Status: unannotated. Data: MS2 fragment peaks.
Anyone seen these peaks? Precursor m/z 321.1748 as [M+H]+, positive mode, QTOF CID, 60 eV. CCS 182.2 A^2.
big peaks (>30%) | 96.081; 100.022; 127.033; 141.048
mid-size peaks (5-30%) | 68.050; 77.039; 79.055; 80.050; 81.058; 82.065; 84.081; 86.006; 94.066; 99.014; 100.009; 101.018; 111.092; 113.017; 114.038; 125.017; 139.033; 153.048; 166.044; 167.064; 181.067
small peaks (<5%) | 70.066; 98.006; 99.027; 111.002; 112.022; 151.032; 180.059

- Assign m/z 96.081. C6H10N+
- Which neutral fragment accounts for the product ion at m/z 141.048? C10H16N2O
- what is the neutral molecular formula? C16H24N4OS
- functional_groups: tertiary amine; aniline nitrogen; piperazine; thiazole
- Suggested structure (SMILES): CC1CN(Cc2ncc(C(C)(C)C)o2)CCN1c1nccs1
